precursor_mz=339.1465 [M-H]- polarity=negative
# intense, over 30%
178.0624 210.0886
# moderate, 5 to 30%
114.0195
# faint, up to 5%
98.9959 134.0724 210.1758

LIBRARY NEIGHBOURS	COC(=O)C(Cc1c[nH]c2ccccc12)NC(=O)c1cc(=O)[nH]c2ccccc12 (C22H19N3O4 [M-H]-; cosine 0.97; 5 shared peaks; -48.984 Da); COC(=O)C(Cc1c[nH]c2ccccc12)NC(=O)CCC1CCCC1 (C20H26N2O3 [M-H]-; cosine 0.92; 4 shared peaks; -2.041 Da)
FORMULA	C18H20N4O3
FRAGMENTS	210.0886 C9H12N3O3-, 178.0624 C8H8N3O2-, 114.0195 C4H4NO3-
GROUPS	ester, amide, methoxy, benzene ring, indole, pyrazole
SMILES	n1c(C)cc(C(=O)NC(Cc2c[nH]c3ccccc23)C(=O)OC)n1C
INSTRUMENT	Bruker timsTOF Pro 2
COLLISION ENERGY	20 eV
CCS	181.4
